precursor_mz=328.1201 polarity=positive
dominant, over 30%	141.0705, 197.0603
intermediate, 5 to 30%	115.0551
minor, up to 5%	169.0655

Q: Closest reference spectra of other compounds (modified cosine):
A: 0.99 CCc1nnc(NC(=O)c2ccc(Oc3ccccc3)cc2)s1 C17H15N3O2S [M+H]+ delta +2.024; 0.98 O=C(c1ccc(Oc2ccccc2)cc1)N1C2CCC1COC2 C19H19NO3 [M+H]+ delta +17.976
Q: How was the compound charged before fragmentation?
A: [M+H]+
Q: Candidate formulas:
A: C15H18FNO6 (+3.1 ppm), C18H17NO5 (+6.6 ppm), C17H23Cl2NO (-8.7 ppm); 46 CHNOPSFCl formulas within 10 ppm
Q: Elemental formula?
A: C18H17NO5
Q: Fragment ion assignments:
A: 197.0603 C13H9O2+, 169.0655 C12H9O+, 141.0705 C11H9+
Q: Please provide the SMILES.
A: O=C(O)C1COCCN1C(=O)c1ccc(Oc2ccccc2)cc1
Q: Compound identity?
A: 4-(4-phenoxybenzoyl)morpholine-3-carboxylic acid
Q: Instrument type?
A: Bruker timsTOF Pro 2
Q: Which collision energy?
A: 40 eV
Q: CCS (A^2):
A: 179.6
